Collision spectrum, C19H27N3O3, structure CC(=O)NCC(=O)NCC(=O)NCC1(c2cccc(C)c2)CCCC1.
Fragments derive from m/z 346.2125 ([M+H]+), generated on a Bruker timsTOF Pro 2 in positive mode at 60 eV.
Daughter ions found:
intense (>30%): [105.070]
moderate (5-30%): [77.039 79.055 81.070 103.054]
faint (<5%): [164.051 192.046]
CCS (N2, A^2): 186.1
